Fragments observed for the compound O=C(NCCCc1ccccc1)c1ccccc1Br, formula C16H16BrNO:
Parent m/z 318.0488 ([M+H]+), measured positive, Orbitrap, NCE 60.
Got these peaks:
mzs <- c(44.0127, 65.0379, 91.0533, 94.0403, 172.9583, 182.9426)
intensities <- c(24, 20, 883, 139, 59, 999)
ion <- c("CH2NO+", NA, NA, NA, NA, NA)
